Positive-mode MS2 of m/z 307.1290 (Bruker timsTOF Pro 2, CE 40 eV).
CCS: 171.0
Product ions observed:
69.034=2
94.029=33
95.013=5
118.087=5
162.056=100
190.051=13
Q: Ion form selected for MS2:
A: [M+H]+
Q: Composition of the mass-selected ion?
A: C15H19N2O5+
Q: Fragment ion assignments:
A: 190.051 C10H8NO3+; 162.056 C9H8NO2+; 118.087 C5H12NO2+; 95.013 C5H3O2+; 94.029 C5H4NO+
Q: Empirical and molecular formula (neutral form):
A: C15H18N2O5
Q: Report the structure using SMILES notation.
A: COC(=O)C(C)N(C)C(=O)Cc1nc(-c2ccco2)oc1C
Q: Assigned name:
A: methyl 2-{2-[2-(furan-2-yl)-5-methyl-1,3-oxazol-4-yl]-N-methylacetamido}propanoate
